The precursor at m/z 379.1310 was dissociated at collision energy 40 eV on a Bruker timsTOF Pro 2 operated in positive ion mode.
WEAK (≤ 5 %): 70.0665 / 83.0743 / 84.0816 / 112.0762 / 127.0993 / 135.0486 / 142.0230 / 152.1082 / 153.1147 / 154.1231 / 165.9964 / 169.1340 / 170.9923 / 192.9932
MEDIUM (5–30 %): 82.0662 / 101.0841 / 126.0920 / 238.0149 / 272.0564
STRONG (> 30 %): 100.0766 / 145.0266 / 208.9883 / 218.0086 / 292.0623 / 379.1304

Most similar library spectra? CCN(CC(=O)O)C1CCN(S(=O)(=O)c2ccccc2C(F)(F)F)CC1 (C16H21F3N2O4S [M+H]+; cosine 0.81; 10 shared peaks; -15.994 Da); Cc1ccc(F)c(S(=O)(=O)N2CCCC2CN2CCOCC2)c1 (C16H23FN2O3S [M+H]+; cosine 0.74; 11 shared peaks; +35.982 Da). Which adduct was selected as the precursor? [M+H]+. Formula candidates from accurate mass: C16H21F3N2O3S (+3.2 ppm), C12H28Cl2N4O3S (-5.8 ppm), C10H22F3N6O2PS (+6.0 ppm), C12H28FN2O4PS2 (+6.6 ppm); 131 CHNOPSFCl formulas within 10 ppm. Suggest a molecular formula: C16H21F3N2O3S. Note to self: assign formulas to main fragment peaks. 292.0623 C12H13F3NO2S+, 238.0149 C8H7F3NO2S+, 218.0086 C8H6F2NO2S+, 208.9883 C7H4F3O2S+, 145.0266 C7H4F3+, 126.0920 C7H12NO+, 101.0841 C5H11NO+, 100.0766 C5H10NO+. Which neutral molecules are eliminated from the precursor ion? C4H9NO (morpholine) to 292.0623. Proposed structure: O=S(=O)(c1ccccc1C(F)(F)F)N1CCCC1CN1CCOCC1.
